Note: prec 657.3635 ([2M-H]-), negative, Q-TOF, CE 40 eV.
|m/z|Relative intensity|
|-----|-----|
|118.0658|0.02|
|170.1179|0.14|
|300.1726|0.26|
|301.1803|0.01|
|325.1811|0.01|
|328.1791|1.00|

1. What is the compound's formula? C17H23N5O2
2. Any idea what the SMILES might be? COC1CCC(CC(=O)NCc2ccc(-c3nnn[nH]3)cc2)CC1
